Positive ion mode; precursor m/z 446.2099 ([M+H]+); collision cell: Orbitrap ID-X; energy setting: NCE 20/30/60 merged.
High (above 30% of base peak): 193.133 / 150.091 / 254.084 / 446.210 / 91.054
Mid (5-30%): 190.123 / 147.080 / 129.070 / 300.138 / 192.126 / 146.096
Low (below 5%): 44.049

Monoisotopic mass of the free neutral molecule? 445.2035
Parent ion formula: C23H32N3O4S+
Annotate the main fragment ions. 254.084 C12H16NO3S+, 193.133 C11H17N2O+, 150.091 C9H12NO+
m/z 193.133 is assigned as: C11H17N2O+
Which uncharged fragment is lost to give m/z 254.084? C11H16N2O
Informative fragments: 91.054 = benzyl/tropylium
Identify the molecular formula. C23H31N3O4S
Total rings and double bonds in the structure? 10
Groups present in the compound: amide, methoxy, aniline nitrogen, sulfonamide, benzene ring, piperazine
Compound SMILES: COc1ccccc1N1CCN(S(=O)(=O)CCNC(=O)CCCc2ccccc2)CC1
